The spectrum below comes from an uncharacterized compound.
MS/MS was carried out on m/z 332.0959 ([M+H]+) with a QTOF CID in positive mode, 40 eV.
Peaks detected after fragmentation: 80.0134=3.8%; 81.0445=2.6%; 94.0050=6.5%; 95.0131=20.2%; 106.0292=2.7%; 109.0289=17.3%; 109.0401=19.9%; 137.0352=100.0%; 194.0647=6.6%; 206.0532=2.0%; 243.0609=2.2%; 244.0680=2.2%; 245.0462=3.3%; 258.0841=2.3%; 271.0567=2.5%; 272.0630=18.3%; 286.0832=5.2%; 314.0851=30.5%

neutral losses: H2O (water) to 314.0851
formula: C15H11F2N5O2
smiles: Cn1nc(C(=O)Nc2cc(-c3c(F)cccc3F)[nH]n2)ccc1=O
